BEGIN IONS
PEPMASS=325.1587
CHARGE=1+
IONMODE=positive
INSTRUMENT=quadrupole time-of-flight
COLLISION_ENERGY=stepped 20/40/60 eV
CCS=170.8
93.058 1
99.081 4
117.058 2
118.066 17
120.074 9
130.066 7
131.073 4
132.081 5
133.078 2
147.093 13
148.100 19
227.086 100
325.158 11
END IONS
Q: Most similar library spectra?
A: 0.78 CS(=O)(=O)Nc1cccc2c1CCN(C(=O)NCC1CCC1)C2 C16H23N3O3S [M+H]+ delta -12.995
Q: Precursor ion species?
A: [M+H]+
Q: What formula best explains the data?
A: C16H24N2O3S
Q: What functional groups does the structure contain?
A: amide; aniline nitrogen; sulfonamide; benzene ring
Q: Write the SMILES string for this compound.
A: CCC(C)CC(=O)N1CCN(S(C)(=O)=O)c2ccccc2C1
